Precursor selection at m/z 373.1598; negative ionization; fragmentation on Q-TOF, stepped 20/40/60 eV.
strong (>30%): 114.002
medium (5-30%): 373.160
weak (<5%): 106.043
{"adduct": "[M-H]-", "formula": "C20H26N2O3S", "smiles": "Cc1csc(=O)n1CCC(=O)N1CCC(CCc2ccc(O)cc2)CC1"}
